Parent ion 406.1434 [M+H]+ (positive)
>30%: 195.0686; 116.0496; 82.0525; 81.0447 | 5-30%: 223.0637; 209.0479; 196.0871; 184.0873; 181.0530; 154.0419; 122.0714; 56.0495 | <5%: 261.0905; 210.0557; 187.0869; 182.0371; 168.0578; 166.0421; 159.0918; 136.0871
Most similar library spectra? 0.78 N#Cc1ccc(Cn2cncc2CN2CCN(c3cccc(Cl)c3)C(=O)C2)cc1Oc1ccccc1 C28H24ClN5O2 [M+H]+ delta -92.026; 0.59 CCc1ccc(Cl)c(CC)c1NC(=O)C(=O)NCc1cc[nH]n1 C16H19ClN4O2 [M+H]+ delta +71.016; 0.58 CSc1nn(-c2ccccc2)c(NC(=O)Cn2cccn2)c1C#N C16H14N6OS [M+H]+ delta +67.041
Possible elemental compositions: C25H21F2NS (-0.4 ppm), C19H29ClFNOS2 (-0.5 ppm), C22H20ClN5O (+1.2 ppm), C17H25F2N3O2S2 (+1.2 ppm); 69 CHNOPSFCl formulas within 5 ppm
Which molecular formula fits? C22H20ClN5O
Fragment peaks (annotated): 116.0496 C8H6N+; 82.0525 C4H6N2+; 81.0447 C4H5N2+
Which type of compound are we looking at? Piperazines
Functional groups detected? lactam; tertiary amine; nitrile; benzene ring; piperazine; imidazole; aryl chloride
Please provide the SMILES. N#Cc1ccc(Cn2cncc2CN2CCN(c3cccc(Cl)c3)C(=O)C2)cc1
MS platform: Orbitrap ID-X
Which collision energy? NCE 45%
